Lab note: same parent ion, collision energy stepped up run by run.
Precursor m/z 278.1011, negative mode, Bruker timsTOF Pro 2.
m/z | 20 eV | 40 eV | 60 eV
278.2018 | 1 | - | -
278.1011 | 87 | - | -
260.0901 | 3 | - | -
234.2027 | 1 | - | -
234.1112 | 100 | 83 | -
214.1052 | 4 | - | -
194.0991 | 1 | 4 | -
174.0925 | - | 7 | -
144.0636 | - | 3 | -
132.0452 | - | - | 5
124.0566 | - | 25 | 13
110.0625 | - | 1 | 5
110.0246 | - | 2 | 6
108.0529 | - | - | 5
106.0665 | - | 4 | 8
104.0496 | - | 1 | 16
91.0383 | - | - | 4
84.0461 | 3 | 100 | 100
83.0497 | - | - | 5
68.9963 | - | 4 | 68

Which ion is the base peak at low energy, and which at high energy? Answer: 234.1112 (C11H15F3NO-) and 84.0461 (C4H6NO-), respectively.
Name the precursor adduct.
[M-H]-
MolecularFormula:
C12H16F3NO3
Structure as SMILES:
O=C(O)C1CC1C(=O)NC1CCCC(C(F)(F)F)C1
